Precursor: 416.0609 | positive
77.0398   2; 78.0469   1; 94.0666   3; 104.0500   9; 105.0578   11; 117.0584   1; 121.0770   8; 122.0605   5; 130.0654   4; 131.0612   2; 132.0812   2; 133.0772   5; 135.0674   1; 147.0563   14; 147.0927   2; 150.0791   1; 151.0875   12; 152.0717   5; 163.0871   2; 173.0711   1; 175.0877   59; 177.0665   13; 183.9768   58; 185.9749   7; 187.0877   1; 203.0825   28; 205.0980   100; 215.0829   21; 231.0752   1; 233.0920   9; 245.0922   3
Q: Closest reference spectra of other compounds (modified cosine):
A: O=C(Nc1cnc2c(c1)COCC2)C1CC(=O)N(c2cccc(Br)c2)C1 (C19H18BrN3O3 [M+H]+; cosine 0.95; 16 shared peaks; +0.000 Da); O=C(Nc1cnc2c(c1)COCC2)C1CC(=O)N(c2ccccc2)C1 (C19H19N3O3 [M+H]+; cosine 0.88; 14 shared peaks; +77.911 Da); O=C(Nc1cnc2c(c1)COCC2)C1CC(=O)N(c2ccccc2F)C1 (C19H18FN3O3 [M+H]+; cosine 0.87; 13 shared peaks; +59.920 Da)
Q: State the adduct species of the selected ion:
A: [M+H]+
Q: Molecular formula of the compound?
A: C19H18BrN3O3
Q: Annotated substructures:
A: amide; lactam; benzene ring; pyridine; aryl bromide
Q: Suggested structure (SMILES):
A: O=C(Nc1cnc2c(c1)COCC2)C1CC(=O)N(c2ccccc2Br)C1
Q: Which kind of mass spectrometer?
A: Bruker timsTOF Pro 2
Q: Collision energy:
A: 60 eV
Q: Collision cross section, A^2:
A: 190.8
